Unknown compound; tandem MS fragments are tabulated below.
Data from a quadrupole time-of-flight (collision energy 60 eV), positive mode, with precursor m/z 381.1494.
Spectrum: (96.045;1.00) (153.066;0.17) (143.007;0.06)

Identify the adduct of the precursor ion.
[M+H]+
Interpreted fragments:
153.066 C7H9N2O2+, 143.007 C7H5ClF+
Fragment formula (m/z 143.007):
C7H5ClF+
The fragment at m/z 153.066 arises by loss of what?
C11H14ClFN2
What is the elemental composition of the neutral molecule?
C18H22ClFN4O2
Assigned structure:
Cn1cc(CN(Cc2ccc(F)cc2Cl)C2CCNC2)c(=O)n(C)c1=O
